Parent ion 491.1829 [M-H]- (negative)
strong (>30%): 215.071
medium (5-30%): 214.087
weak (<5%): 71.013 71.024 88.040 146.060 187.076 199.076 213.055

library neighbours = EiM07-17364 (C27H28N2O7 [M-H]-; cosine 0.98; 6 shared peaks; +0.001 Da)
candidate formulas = C27H28N2O7 (+1.1 ppm), C17H34FN2O11P (+3.6 ppm), C22H37ClN2O4S2 (+3.8 ppm), C24H33Cl2F3N2O (-4.1 ppm), C20H30F6N2O3S (+4.2 ppm); 165 CHNOPSFCl formulas within 5 ppm
formula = C27H28N2O7
fragments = 215.071 C13H11O3-, 214.087 C13H12NO2-
smiles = Cc1cc(OCC(=O)NC(Cc2ccccc2)C(=O)NCCC(=O)O)c2c3c(c(=O)oc2c1)CCC3
name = EiM07-17368
instrument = Orbitrap ID-X
collision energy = NCE 60
